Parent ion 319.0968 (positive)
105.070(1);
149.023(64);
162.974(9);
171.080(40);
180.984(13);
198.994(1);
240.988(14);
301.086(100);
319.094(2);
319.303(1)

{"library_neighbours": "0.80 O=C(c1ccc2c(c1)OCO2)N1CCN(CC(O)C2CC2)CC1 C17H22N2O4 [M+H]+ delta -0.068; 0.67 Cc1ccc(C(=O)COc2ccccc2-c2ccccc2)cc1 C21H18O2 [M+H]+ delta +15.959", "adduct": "[M+H]+", "candidate_formulas": "C20H14O4 (+1.0 ppm), C10H23O7PS (-2.2 ppm), C11H23ClO6S (-2.7 ppm), C12H18N2O6S (+3.0 ppm), C7H20Cl2N8S (-4.2 ppm); 34 CHNOPSFCl formulas within 5 ppm", "formula": "C20H14O4", "rdbe": "14", "name": "Fendizoic acid", "smiles": "O=C(O)c1ccccc1C(=O)c1ccc(O)c(-c2ccccc2)c1", "instrument": "Orbitrap ID-X", "collision_energy": "NCE 15"}
